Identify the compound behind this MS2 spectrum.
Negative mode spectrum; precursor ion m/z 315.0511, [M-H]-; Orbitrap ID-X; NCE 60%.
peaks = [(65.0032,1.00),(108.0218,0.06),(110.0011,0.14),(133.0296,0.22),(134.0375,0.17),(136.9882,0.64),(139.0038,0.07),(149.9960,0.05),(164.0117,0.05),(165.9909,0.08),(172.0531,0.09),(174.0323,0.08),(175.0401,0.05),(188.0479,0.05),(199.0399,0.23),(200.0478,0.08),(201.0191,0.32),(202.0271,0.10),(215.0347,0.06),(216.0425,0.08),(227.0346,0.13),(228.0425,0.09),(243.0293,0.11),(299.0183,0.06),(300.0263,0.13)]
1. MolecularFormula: C16H12O7
2. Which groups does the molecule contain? phenol, methoxy, benzene ring
3. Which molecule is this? 6-Methoxyluteolin
4. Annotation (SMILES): COc1c(O)cc2oc(-c3ccc(O)c(O)c3)cc(=O)c2c1O
